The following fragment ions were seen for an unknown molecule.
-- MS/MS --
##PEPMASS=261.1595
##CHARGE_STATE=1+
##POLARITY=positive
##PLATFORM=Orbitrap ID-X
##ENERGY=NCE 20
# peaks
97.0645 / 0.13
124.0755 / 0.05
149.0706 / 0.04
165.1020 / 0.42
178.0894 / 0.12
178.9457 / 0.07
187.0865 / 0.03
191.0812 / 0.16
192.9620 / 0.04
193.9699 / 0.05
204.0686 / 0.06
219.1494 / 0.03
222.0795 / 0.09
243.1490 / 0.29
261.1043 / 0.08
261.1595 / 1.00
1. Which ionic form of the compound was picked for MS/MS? [M+H]+
2. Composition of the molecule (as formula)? C15H20N2O2
3. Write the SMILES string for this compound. CC(=O)Nc1cccc(NC(=O)C2CC2(C)C)c1C
